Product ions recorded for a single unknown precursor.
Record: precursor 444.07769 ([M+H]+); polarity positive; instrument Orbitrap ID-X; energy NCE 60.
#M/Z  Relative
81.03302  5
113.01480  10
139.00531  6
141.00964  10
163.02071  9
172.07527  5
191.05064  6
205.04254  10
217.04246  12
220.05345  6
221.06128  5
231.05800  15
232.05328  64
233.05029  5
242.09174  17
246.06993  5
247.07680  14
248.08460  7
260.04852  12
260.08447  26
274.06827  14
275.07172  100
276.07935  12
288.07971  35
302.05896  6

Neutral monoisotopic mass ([M+H]+): 444.07769 - 1.0073 = 443.0704 Da
Of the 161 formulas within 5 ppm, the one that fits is C21H18ClN3O4S (-0.5 ppm, RDBE 14).
Diagnostic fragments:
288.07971 C14H14N3O2S+, loss of C7H5ClO2
260.08447 C13H14N3OS+, loss of C8H5ClO3
260.04852 C12H10N3O2S+, loss of C9H9ClO2
232.05328 C11H10N3OS+, loss of C10H9ClO3
231.05800 C12H11N2OS+, loss of C9H8ClNO3
217.04246 C11H9N2OS+, loss of C10H10ClNO3
205.04254 C10H9N2OS+, loss of C11H10ClNO3
Class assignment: Benzoxazines / Benzoxazinones
Identified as Cc1sc(NC(=O)COc2ccc(Cl)cc2)nc1-c1ccc2c(c1)NC(=O)C(C)O2 (molecular formula C21H18ClN3O4S).
